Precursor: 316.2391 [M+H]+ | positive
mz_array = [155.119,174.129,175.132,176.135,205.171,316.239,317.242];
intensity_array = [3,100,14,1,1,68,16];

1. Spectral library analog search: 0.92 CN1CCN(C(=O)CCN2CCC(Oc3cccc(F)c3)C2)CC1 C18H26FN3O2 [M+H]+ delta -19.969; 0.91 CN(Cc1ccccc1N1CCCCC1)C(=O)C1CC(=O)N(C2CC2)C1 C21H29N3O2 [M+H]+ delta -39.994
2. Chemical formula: C19H29N3O
3. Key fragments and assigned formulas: 174.129 C12H16N+
4. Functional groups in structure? aniline nitrogen, urea, benzene ring, piperidine
5. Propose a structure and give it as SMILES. CN(Cc1ccccc1N1CCCCC1)C(=O)NC1CCCC1
6. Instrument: Bruker timsTOF Pro 2
7. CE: 20 eV
8. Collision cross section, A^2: 177.8
